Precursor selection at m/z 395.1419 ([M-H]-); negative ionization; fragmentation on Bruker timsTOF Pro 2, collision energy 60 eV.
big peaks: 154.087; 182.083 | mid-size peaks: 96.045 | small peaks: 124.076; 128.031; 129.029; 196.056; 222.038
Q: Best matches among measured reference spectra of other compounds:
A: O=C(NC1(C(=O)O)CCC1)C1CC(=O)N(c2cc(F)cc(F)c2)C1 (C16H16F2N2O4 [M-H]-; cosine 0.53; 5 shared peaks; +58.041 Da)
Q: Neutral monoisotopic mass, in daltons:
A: 396.1497
Q: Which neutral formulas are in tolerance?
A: C11H26F2N4O7S (+0.4 ppm), C19H22F2N2O5 (-1.3 ppm), C14H25F5N2O3S (-3.6 ppm), C13H24F4N2O7 (-7.0 ppm); 139 CHNOPSFCl formulas within 10 ppm
Q: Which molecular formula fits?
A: C19H22F2N2O5
Q: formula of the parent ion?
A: C19H21F2N2O5-
Q: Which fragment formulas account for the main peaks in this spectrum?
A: 182.083 C9H12NO3-, 154.087 C8H12NO2-, 96.045 C5H6NO-
Q: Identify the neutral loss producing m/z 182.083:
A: C10H9F2NO2
Q: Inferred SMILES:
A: O=C(O)CCN(C(=O)C1CC(=O)N(c2cc(F)cc(F)c2)C1)C1CCOCC1
